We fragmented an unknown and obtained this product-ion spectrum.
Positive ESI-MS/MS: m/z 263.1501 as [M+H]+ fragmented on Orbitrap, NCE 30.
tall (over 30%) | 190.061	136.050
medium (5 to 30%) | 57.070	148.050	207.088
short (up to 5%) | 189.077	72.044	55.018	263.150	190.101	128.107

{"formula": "C13H18N4O2", "smiles": "CC(C)(C)NC(=O)CCn1nc2ccccn2c1=O"}
